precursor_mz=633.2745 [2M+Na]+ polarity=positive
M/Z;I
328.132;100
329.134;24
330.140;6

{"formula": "C20H19NO2", "precursor_ion": "C40H38N2NaO4+", "fragments": "328.132 C20H19NNaO2+", "instrument": "Bruker timsTOF Pro 2", "collision_energy": "40 eV", "ccs": "253.2"}
